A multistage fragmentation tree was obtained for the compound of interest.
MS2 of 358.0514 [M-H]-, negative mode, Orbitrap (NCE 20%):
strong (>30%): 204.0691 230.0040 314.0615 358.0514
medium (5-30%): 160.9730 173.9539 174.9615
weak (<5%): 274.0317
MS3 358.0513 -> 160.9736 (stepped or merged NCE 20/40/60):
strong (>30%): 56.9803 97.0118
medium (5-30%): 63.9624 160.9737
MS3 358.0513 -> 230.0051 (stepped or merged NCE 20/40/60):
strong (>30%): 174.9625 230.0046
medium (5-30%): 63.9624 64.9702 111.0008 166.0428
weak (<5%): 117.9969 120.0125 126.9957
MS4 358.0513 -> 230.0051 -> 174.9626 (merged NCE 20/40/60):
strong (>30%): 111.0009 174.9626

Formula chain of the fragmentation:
C15H17ClNO5S- -(C6H8O3)-> C9H9ClNO2S- -(C3H5N)-> C6H4ClO2S-
Provide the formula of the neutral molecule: C15H18ClNO5S
Assigned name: 3-chloro-5-{cyclopropyl[(oxolan-3-yl)methyl]sulfamoyl}benzoic acid
Top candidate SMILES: O=C(O)c1cc(Cl)cc(S(=O)(=O)N(CC2CCOC2)C2CC2)c1
